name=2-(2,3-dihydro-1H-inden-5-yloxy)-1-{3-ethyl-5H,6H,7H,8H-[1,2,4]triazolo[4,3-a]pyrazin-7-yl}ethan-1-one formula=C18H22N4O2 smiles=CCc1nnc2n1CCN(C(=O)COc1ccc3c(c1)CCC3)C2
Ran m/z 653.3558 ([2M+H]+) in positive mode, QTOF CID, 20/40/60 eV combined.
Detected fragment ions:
• 151.099|0.12 C7H11N4+
• 153.114|0.04 C7H13N4+
• 194.117|0.04
• 327.182|1.00 C18H23N4O2+
Ion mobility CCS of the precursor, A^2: 250.2
